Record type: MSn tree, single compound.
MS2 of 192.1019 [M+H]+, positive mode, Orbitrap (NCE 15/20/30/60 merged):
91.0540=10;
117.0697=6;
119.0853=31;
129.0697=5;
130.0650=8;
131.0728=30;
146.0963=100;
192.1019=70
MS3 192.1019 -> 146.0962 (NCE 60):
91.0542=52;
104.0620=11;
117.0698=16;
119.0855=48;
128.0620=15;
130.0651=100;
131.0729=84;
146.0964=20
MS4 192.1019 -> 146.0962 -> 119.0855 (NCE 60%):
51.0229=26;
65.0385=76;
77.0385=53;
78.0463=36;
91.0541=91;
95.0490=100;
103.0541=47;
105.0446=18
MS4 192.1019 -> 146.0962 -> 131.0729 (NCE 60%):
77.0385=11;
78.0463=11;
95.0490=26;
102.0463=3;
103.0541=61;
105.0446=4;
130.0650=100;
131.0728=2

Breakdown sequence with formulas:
C11H14NO2+ -(CH2O2)-> C10H12N+ -(CHN)-> C9H11+
C11H14NO2+ -(CH2O2)-> C10H12N+ -(CH3)-> C9H9N+
Which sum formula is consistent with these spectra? C11H13NO2. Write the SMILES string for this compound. Cc1cccc2c1CCNC2C(=O)O.
